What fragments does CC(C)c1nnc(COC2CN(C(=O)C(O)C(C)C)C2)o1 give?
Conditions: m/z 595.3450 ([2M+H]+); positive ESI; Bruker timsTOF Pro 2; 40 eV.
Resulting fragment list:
strong (>30%): 298.1768
medium (5-30%): 226.1198
CCS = 240.2
